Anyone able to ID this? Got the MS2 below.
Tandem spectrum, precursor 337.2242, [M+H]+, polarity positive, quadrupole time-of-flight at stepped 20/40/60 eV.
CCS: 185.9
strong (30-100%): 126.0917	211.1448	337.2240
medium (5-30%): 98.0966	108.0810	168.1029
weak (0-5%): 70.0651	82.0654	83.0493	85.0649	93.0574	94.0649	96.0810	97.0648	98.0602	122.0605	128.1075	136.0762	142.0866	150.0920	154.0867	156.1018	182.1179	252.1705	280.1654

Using [M+H]+, the arithmetic 337.2242 - 1.0073 gives 336.2169 Da for M.
Mass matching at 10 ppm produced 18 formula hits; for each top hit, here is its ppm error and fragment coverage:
C10H28N10OS +0.3 ppm, 98%
C17H28N4O3 +2.3 ppm, 100%
C11H29N8O2P +5.4 ppm, 98%
Formula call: C17H28N4O3 | +2.3 ppm | RDBE 6
Annotated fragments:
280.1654 C14H22N3O3+, loss of C3H7N
211.1448 C11H19N2O2+, loss of C6H10N2O
168.1029 C9H14NO2+, loss of C8H15N3O
126.0917 C7H12NO+, loss of C10H17N3O2
108.0810 C7H10N+, loss of C10H19N3O3
98.0966 C6H12N+, loss of C11H17N3O3
97.0648 C6H9O+, loss of C11H20N4O2
83.0493 C5H7O+, loss of C12H22N4O2
70.0651 C4H8N+, loss of C13H21N3O3
The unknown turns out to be 2-{1-[(5-butyl-1,2,4-oxadiazol-3-yl)methyl]piperidin-4-yl}-N-cyclopropyl-2-hydroxyacetamide; its formula is C17H28N4O3 and its SMILES is CCCCc1nc(CN2CCC(C(O)C(=O)NC3CC3)CC2)no1.
